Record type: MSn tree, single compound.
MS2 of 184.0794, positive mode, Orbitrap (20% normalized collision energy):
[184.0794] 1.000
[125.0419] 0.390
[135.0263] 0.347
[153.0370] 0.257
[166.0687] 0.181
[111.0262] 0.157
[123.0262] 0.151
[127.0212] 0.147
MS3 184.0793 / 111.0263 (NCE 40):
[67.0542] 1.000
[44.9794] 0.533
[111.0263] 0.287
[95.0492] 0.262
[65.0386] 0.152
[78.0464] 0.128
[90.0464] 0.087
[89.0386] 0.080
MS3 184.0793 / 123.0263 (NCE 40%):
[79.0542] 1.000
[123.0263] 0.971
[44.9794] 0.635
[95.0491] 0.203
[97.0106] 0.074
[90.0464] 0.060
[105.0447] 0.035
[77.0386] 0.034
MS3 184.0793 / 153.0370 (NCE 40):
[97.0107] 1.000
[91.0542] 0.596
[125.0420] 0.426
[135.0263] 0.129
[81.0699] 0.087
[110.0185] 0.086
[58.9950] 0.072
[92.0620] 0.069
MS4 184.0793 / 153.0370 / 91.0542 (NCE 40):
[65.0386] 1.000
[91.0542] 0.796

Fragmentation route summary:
C9H14NOS+, minus C3H7NO gives C6H7S+
C9H14NOS+, minus C2H7NO gives C7H7S+
C9H14NOS+, minus CH5N gives C8H9OS+, minus CH2OS gives C7H7+
1. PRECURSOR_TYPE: [M+H]+
2. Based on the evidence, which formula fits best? C9H13NOS
3. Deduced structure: CNCC1OCCc2ccsc21
4. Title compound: Ulotaront
